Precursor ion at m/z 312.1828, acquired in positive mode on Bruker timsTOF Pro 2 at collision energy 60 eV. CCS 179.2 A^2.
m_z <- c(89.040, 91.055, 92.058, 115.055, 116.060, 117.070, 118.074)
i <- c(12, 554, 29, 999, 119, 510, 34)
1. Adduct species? [M+H]+
2. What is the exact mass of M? 311.1746
3. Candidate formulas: C17H21N5O (+2.9 ppm), C16H26ClN3O (-2.9 ppm), C11H26ClN5O3 (+10.0 ppm); 20 CHNOPSFCl formulas within 10 ppm
4. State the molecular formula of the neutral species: C17H21N5O
5. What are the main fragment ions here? 117.070 C9H9+; 115.055 C9H7+; 91.055 C7H7+
6. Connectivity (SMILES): C1CCN(CC=Cc2ccccc2)CC1n1cnc(C(N)=O)n1
7. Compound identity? 1-[1-(3-phenylprop-2-en-1-yl)piperidin-3-yl]-1H-1,2,4-triazole-3-carboxamide
